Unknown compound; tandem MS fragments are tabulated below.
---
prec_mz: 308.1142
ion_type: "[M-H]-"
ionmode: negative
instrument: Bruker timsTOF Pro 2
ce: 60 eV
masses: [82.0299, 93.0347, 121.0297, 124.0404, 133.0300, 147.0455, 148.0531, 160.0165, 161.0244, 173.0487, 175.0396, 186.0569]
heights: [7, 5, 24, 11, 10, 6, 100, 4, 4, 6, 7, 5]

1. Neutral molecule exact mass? 309.1212
2. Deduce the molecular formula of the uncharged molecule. C15H19NO6
3. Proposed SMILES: COc1ccc2c(c1)CC(C(=O)NCC(C)(O)C(=O)O)CO2
